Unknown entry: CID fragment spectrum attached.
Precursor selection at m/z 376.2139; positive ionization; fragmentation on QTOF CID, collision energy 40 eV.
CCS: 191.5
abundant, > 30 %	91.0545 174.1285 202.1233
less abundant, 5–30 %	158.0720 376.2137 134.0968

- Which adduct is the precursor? [M+H]+
- Suggest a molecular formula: C22H25N5O
- Which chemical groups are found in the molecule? amide; tertiary amine; benzene ring; piperidine
- Output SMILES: O=C(NCc1cccc(-n2cncn2)c1)C1CCCN(Cc2ccccc2)C1
